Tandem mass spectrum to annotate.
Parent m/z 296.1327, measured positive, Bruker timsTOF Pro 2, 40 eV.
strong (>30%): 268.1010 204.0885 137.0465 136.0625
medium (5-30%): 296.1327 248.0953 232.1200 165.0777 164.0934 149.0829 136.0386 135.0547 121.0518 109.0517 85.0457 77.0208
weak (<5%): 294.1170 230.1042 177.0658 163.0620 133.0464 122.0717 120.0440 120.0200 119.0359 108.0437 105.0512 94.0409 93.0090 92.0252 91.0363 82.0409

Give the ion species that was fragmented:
[M+H]+
If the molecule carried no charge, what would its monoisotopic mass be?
295.1245
Parent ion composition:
C13H16F2N5O+
Determine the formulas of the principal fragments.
268.1010 C11H12F2N5O+, 232.1200 C11H14N5O+, 204.0885 C9H10N5O+, 135.0547 C7H7N2O+, 85.0457 C5H6F+
What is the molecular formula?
C13H15F2N5O
SMILES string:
CCNc1cnc(-c2noc(CC3CC(F)(F)C3)n2)cn1
Proposed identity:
5-{5-[(3,3-difluorocyclobutyl)methyl]-1,2,4-oxadiazol-3-yl}-N-ethylpyrazin-2-amine
